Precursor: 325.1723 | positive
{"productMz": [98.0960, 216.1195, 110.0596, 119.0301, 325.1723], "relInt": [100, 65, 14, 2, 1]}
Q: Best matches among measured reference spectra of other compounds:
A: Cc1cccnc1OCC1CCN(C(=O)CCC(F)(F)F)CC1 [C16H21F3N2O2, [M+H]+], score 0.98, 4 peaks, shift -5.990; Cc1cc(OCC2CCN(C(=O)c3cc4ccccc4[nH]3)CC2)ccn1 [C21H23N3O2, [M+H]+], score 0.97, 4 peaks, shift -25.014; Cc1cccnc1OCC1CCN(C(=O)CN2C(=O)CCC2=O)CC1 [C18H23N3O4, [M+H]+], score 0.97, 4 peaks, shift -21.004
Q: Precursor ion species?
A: [M+H]+
Q: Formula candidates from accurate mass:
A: C17H22F2N2O2 (+0.3 ppm), C14H23F3N2O3 (-3.3 ppm), C20H21FN2O (+3.8 ppm); 17 CHNOPSFCl formulas within 5 ppm
Q: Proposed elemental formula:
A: C17H22F2N2O2
Q: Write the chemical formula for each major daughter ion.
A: 216.1195 C11H16F2NO+; 110.0596 C6H8NO+; 98.0960 C6H12N+
Q: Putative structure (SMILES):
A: Cc1cnccc1OCC1CCN(C(=O)C2CC(F)(F)C2)CC1
Q: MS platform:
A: Orbitrap ID-X
Q: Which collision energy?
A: 30% (normalized)
